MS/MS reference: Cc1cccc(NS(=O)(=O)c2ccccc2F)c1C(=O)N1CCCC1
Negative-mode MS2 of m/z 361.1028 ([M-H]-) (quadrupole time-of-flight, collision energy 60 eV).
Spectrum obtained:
major (> 30 %): 95.030 106.066 111.025 131.061 178.066 179.073 180.082
moderate (5–30 %): 75.023 91.018 149.070 226.066 243.038
Collision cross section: 180.9
